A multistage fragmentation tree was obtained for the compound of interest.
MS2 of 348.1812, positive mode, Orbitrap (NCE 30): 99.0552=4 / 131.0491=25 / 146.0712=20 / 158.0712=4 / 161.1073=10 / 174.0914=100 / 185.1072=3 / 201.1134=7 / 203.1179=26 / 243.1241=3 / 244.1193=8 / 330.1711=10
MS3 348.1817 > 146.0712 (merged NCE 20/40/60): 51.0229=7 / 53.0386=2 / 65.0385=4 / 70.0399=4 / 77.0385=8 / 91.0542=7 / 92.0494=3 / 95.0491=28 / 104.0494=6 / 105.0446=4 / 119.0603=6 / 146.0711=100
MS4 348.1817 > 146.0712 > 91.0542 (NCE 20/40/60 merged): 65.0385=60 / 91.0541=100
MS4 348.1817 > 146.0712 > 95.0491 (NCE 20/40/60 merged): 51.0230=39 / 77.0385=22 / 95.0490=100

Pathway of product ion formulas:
C20H22N5O+ -(C12H14N2O)-> C8H8N3+ -(CHN3)-> C7H7+
adduct: [M+H]+
formula: C20H21N5O
smiles: O=C1CC(c2ccccc2)N(Cc2ncnn2-c2ccccc2)CCN1
